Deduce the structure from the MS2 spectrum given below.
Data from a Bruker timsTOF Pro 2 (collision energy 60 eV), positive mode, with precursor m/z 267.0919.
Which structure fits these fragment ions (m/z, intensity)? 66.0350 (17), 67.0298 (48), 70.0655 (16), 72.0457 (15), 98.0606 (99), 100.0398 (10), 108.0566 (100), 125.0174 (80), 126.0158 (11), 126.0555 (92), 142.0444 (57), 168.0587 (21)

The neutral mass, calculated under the [M+H]+ assumption, is 267.0919 - 1.0073 = 266.0846 Da.
Neutral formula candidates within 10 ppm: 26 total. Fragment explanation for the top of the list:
C8H15FN4O3S -1.0 ppm, 100%
C9H19N2O3PS -2.9 ppm, 98%
C11H14N4O2S +3.3 ppm, 100%
C8H12F2N4O4 +7.4 ppm, 98%
C13H12F2N2O2 -7.7 ppm, 100%
C13H12F2N2O2 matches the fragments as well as C11H14N4O2S; still, the formula is C11H14N4O2S (+3.3 ppm, RDBE 7).
Interpretation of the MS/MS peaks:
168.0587 C7H10N3S+, loss of C4H5NO2
142.0444 C5H8N3S+, loss of C6H7NO2
126.0555 C6H8NO2+, loss of C5H7N3S
125.0174 C5H5N2S+, loss of C6H10N2O2
108.0566 C5H6N3+, loss of C6H9NO2S
98.0606 C5H8NO+, loss of C6H7N3OS
66.0350 C4H4N+, loss of C7H11N3O2S
Bond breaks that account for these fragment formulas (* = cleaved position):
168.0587 *CCSc1nc(C)cc(N)n1
142.0444 *Sc1nc(C)cc(N)n1
126.0555 *CCN1C(=O)CCC1=O
125.0174 *Sc1nc(*)cc(C)n1
The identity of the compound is Cc1cc(N)nc(SCCN2C(=O)CCC2=O)n1, formula C11H14N4O2S.
